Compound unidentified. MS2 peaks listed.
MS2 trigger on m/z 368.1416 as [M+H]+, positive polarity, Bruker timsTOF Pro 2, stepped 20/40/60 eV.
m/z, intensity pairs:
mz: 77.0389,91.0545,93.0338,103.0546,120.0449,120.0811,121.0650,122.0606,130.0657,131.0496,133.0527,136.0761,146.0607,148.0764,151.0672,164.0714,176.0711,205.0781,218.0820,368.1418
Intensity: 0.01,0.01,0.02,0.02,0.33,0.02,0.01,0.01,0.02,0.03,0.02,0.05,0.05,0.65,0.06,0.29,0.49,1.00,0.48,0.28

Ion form [M+H]+; neutral M computed as 368.1416 - 1.0073 = 367.1343.
formula_candidates=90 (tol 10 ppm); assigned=C20H18FN3O3; error=+3.0 ppm; rdbe=13
What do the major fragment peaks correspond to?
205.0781 C11H10FN2O+, loss of C9H9NO2
176.0711 C10H10NO2+, loss of C10H9FN2O
151.0672 C8H8FN2+, loss of C12H11NO3
136.0761 C8H10NO+, loss of C12H9FN2O2
120.0449 C7H6NO+, loss of C13H13FN2O2
Correct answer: Cc1ccc(-c2noc(CCN3C(=O)C(C)Oc4ccccc43)n2)cc1F with formula C20H18FN3O3
